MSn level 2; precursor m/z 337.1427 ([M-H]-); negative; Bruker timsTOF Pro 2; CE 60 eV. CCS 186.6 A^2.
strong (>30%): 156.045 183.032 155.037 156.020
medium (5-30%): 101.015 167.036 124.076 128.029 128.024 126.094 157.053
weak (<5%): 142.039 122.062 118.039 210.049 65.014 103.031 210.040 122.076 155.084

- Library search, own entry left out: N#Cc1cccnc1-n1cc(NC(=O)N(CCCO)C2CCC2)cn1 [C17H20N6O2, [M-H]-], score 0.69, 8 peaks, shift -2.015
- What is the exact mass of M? 338.1491
- Formulas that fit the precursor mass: C17H18N6O2 (+2.5 ppm), C16H23ClN4O2 (-2.9 ppm), C12H16F2N10 (-8.2 ppm); 55 CHNOPSFCl formulas within 10 ppm
- what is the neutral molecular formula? C17H18N6O2
- Which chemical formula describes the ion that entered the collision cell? C17H17N6O2-
- Key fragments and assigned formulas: 183.032 C9H3N4O-; 167.036 C9H3N4-; 157.053 C8H5N4-; 155.037 C8H3N4-; 126.094 C7H12NO-; 124.076 C7H10NO-; 122.062 C7H8NO-; 101.015 C6HN2-
- Propose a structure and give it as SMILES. n1cc(NC(=O)N2CCC3CCC(O)C32)cn1-c1ncccc1C#N
